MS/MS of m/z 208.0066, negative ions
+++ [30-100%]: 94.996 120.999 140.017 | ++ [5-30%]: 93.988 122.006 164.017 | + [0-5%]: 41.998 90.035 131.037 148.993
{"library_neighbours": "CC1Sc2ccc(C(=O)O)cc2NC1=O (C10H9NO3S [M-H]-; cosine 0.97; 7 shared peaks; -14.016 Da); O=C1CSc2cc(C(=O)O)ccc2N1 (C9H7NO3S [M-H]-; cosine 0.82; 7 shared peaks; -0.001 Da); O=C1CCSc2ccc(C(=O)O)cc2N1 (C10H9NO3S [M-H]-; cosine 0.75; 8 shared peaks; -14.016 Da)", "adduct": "[M-H]-", "neutral_mass": "209.0147", "formula": "C9H7NO3S", "fragments": "164.017 C8H6NOS-, 140.017 C6H6NOS-, 122.006 C6H4NS-, 120.999 C6H3NS-", "smiles": "O=C1CSc2ccc(C(=O)O)cc2N1", "instrument": "Orbitrap ID-X", "collision_energy": "60% (normalized)"}
